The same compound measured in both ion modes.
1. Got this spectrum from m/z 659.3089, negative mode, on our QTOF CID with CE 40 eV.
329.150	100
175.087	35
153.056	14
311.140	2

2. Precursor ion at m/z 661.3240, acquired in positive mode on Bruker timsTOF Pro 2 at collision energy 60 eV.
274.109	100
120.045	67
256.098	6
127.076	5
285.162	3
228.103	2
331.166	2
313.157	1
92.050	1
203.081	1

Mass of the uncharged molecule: 330.1581 from 659.3089 as [2M-H]-, 330.1584 from 661.3240 as [2M+H]+.
Question: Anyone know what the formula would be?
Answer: C18H22N2O4
Question: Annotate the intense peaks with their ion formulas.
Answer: from the [2M-H]- precursor, 329.150 C18H21N2O4-; 175.087 C10H11N2O-; 153.056 C8H9O3-
Question: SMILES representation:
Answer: O=C(CC1(C(=O)O)CCCC1)Nc1ccc(C(=O)NC2CC2)cc1
